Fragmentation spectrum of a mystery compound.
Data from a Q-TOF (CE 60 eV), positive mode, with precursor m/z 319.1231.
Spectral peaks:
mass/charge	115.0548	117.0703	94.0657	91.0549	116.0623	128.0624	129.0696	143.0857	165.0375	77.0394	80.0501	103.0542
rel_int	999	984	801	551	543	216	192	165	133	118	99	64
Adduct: [M+H]+
Neutral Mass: 318.1150
Precursor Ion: C15H19N4O2S+
Formula: C15H18N4O2S
Groups: benzene ring
Smiles: CC(c1nnnn1C1CC1)S(=O)(=O)c1ccc2c(c1)CCC2
